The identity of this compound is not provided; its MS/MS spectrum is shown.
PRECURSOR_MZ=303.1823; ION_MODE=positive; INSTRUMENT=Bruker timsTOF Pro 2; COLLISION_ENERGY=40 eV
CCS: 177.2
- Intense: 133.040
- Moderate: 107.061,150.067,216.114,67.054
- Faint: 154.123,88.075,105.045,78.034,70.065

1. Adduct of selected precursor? [M+H]+
2. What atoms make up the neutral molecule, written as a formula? C16H22N4O2
3. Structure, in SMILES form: Cn1c(C#N)ccc1C(=O)NC1CCCC1N1CCC(O)C1
4. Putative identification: 5-cyano-N-[(1R,2S)-2-(3-hydroxypyrrolidin-1-yl)cyclopentyl]-1-methyl-1H-pyrrole-2-carboxamide
